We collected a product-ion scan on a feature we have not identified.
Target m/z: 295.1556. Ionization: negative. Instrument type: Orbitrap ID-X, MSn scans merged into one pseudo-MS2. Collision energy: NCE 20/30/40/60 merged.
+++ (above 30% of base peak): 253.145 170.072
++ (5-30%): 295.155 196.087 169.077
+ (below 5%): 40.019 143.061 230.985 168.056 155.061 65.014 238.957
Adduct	[M-H]-
Neutral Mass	296.1637
Precursor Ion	C17H19N4O-
Fragments	253.145 C15H17N4-, 196.087 C12H10N3-, 170.072 C10H8N3-
Neutral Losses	C2H2O (ketene) to 253.145
Formula	C17H20N4O
Rdbe	10
Groups	amide, benzene ring, piperidine, pyrimidine
Smiles	c1cccc(-c2cc(NC3CCN(C(C)=O)CC3)ncn2)c1
